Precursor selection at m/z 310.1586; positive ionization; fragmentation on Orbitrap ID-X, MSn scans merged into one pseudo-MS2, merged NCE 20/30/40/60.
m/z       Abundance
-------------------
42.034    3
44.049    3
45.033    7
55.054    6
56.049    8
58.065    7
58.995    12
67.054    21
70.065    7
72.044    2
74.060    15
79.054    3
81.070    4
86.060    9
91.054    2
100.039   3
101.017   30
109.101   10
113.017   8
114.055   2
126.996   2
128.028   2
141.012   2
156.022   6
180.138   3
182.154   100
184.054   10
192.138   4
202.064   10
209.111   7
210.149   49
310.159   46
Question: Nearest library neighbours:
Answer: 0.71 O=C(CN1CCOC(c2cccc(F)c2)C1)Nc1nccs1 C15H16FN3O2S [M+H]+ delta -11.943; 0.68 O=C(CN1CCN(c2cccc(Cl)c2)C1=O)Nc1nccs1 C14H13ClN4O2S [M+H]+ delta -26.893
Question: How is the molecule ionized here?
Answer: [M+H]+
Question: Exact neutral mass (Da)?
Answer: 309.1511
Question: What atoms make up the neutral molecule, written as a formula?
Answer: C15H23N3O2S
Question: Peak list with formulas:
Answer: 210.149 C12H20NO2+; 182.154 C11H20NO+; 101.017 C3H5N2S+; 74.060 C3H8NO+; 67.054 C5H7+
Question: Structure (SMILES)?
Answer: c1cnc(NC(=O)CN2CCOC3(CCCCCC3)C2)s1
